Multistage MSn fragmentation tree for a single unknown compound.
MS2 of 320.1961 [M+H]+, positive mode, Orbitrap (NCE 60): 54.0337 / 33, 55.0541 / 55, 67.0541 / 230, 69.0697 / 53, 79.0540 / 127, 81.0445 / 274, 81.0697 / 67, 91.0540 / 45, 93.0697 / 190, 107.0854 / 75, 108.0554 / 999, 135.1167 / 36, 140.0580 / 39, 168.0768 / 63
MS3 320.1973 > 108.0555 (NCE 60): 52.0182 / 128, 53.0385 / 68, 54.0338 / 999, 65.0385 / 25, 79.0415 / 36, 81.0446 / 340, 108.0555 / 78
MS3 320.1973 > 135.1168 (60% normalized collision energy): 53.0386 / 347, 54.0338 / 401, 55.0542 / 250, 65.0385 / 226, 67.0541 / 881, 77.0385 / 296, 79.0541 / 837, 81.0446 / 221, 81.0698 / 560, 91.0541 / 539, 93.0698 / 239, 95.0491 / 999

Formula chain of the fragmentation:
C17H26N3O3+ -(C12H20O3)-> C5H6N3+
C17H26N3O3+ -(C7H11N3O3)-> C10H15+
1. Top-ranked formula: C17H25N3O3
2. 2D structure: COC(=O)C1c2cn[nH]c2CN1C(=O)CCC1CCCCCC1
